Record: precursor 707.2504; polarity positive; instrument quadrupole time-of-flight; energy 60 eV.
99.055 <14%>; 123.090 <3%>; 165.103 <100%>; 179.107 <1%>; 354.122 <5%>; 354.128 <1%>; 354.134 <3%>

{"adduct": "[2M+H]+", "neutral_mass": "353.1209", "formula": "C16H20FN3O3S", "smiles": "Cc1nnc(CC2CCC(NS(=O)(=O)c3cc(F)ccc3C)C2)o1"}
